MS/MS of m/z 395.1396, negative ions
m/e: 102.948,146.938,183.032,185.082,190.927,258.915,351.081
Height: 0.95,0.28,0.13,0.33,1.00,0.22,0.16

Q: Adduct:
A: [M-H]-
Q: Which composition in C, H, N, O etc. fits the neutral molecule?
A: C20H21ClN6O
Q: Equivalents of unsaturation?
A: 13
Q: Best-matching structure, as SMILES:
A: O=C(NCCn1nc(-c2cnccn2)cc1C1CC1)NCc1ccc(Cl)cc1
Q: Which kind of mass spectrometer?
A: Orbitrap ID-X
Q: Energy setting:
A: merged NCE 15/20/60
